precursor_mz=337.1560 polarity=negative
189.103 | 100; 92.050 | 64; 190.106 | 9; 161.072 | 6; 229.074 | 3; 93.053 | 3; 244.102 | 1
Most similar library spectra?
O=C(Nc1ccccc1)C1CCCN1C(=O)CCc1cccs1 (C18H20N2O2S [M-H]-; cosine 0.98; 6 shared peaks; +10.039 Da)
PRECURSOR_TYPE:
[M-H]-
If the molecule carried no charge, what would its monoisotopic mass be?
338.1630
Which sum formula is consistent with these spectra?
C20H22N2O3
Top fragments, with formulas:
189.103 C11H13N2O-; 161.072 C9H9N2O-; 92.050 C6H6N-
Any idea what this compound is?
1-[2-(3-methoxyphenyl)acetyl]-N-phenylpyrrolidine-2-carboxamide
Tentative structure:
COc1cccc(CC(=O)N2CCCC2C(=O)Nc2ccccc2)c1
Which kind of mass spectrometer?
Bruker timsTOF Pro 2
CE:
40 eV
Collision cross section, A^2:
181.7
